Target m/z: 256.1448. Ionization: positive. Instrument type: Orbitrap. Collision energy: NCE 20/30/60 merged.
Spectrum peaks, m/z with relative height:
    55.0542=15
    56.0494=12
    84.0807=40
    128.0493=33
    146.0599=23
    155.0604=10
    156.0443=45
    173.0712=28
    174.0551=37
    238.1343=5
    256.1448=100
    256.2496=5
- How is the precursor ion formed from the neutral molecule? [M+H]+
- Molecule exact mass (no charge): 255.1372
- Interpret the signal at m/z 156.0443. C10H6NO+
- m/z 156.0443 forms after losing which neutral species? C5H12N2
- Marker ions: 84.0807 = tetrahydropyridinium (piperidine type)
- Candidate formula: C15H17N3O
- Best-matching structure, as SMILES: O=C(NC1CCNCC1)c1cccc2cccnc12
